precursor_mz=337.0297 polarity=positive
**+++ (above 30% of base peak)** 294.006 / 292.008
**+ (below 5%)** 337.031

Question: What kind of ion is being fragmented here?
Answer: [M+H]+
Question: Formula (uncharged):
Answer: C13H13BrN4O2
Question: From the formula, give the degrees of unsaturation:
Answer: 9
Question: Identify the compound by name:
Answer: 2-({3-[(5-bromopyrimidin-2-yl)oxy]phenyl}amino)propanamide
Question: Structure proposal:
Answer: CC(Nc1cccc(Oc2ncc(Br)cn2)c1)C(N)=O
Question: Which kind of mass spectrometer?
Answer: Bruker timsTOF Pro 2
Question: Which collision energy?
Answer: 20 eV
Question: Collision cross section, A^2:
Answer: 167.8
